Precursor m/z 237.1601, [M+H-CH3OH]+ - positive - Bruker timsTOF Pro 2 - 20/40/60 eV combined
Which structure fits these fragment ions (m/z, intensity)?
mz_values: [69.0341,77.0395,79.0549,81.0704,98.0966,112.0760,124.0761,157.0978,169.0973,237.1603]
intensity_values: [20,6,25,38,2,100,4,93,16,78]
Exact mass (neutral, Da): 268.1787. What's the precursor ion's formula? C13H21N2O2+. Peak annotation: 157.0978 C7H13N2O2+, 112.0760 C6H10NO+, 81.0704 C6H9+. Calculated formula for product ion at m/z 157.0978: C7H13N2O2+. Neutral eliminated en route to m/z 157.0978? C6H8. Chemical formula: C14H24N2O3. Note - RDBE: 4. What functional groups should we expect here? amide; lactam; methoxy. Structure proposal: COC1(CCNC(=O)C2CC(C)CC(=O)N2)CCC1.
